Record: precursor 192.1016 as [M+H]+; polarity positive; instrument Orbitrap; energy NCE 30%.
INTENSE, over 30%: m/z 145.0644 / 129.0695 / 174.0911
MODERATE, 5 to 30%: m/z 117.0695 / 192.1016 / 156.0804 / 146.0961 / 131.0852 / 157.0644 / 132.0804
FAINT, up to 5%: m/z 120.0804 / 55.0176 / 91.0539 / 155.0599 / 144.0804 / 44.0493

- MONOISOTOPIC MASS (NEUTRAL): 191.0946
- Give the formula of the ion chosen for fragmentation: C11H14NO2+
- List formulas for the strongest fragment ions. 174.0911 C11H12NO+; 145.0644 C10H9O+; 129.0695 C10H9+
- Top-ranked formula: C11H13NO2
- How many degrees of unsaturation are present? 6
- What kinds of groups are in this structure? carboxylic acid; secondary amine; benzene ring; pyrrolidine
- SMILES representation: O=C(O)C1CNCC1c1ccccc1
